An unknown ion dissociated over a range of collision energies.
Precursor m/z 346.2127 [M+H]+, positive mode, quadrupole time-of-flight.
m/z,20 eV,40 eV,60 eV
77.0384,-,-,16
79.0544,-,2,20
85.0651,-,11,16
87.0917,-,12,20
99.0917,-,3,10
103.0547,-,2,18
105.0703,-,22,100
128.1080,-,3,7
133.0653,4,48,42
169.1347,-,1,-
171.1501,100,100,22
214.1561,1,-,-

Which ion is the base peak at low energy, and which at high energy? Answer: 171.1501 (C9H19N2O+) and 105.0703 (C8H9+), respectively.
For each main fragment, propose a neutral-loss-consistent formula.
171.1501 C9H19N2O+; 133.0653 C9H9O+; 105.0703 C8H9+; 103.0547 C8H7+; 99.0917 C5H11N2+; 87.0917 C4H11N2+; 85.0651 C5H9O+; 79.0544 C6H7+
Proposed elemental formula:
C19H27N3O3
Canonical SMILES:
O=C(NC1CCOc2ccccc21)N1CCN(CC2CCCO2)CC1
